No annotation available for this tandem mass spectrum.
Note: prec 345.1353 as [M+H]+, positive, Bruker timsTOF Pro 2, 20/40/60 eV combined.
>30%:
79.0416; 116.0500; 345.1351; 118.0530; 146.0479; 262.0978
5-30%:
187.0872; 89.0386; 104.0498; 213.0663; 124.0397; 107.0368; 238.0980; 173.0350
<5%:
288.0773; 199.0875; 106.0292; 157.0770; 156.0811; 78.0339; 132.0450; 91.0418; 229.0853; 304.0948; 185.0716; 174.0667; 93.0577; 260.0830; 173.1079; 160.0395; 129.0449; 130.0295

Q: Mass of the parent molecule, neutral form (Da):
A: 344.1273
Q: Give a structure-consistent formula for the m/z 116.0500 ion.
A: C8H6N+
Q: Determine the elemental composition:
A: C20H16N4O2
Q: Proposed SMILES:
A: C(=C)CN(Cc1cccc(C#N)c1)C(=O)c1cc(-c2ccncc2)on1
Q: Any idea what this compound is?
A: N-[(3-cyanophenyl)methyl]-N-(prop-2-en-1-yl)-5-(pyridin-4-yl)-1,2-oxazole-3-carboxamide
